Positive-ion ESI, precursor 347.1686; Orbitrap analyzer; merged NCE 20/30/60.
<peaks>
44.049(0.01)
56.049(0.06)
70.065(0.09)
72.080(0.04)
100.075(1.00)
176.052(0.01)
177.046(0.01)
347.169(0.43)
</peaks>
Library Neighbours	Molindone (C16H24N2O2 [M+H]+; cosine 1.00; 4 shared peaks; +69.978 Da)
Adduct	[M+H]+
Candidate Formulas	C15H21F3N4O2 (-1.0 ppm), C10H27FN6O2S2 (-2.2 ppm), C16H25F2N2O2P (-2.4 ppm); 28 CHNOPSFCl formulas within 5 ppm
Formula	C15H21F3N4O2
Precursor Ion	C15H22F3N4O2+
Fragments	100.075 C5H10NO+; 72.080 C4H10N+; 70.065 C4H8N+; 56.049 C3H6N+
Rdbe	6
Smiles	C1CN(C(=O)CN2CCOCC2)CCC1n1ccc(C(F)(F)F)n1
